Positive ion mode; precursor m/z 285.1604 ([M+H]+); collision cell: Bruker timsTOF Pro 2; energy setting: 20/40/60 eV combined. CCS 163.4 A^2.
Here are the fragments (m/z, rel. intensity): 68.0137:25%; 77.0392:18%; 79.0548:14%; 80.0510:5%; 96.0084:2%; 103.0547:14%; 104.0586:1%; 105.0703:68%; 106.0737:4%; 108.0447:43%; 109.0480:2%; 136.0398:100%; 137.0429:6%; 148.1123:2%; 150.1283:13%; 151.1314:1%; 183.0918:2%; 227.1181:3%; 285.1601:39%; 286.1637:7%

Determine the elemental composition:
C17H20N2O2
Putative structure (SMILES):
CCN(CCc1ccccc1)C(=O)c1conc1C1CC1
